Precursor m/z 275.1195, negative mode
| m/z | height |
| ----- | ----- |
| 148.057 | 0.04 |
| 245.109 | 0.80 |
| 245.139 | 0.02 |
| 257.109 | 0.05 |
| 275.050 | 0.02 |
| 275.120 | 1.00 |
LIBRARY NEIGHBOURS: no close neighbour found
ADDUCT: [M-H]-
FORMULA: C15H17FN2O2
FRAGMENTS: 257.109 C15H14FN2O-; 245.109 C14H14FN2O-; 148.057 C9H7FN-
GROUPS: amide, alcohol, benzene ring, indole, aryl fluoride
SMILES: Cc1cc(F)cc2[nH]c(C(=O)NC3(CCO)CC3)cc12
INSTRUMENT: Orbitrap ID-X
COLLISION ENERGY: NCE 20
